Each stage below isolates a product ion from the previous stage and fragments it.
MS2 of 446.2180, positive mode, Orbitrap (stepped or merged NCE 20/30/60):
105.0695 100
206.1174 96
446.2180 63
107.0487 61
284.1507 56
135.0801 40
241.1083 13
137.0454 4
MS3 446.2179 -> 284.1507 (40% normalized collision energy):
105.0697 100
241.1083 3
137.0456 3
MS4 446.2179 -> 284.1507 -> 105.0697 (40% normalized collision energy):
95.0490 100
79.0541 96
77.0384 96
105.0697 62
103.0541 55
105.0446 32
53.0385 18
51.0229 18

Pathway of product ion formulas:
C25H28N5O3+ -(C10H10O2)-> C15H18N5O+ -(C7H9N5O)-> C8H9+
Question: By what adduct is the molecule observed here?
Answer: [M+H]+
Question: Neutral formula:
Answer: C25H27N5O3
Question: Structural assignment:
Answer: CCOc1ccc(CC(=O)NCCn2ncc3c(=O)n(Cc4ccccc4C)cnc32)cc1
